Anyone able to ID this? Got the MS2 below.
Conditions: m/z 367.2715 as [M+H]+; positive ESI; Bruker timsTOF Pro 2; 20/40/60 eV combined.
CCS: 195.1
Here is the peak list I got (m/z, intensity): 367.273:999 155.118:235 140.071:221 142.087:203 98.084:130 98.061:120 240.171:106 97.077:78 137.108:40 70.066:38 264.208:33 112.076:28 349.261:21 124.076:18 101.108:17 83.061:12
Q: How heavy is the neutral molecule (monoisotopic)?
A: 366.2631
Q: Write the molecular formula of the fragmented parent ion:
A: C19H35N4O3+
Q: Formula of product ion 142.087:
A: C7H12NO2+
Q: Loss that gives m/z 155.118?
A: C11H20N2O2
Q: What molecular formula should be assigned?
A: C19H34N4O3
Q: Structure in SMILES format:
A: O=C(CN1CCN(CC(O)CN2CCCC2=O)CC1)N1CCCCCC1
Q: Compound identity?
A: 1-(3-{4-[2-(azepan-1-yl)-2-oxoethyl]piperazin-1-yl}-2-hydroxypropyl)pyrrolidin-2-one
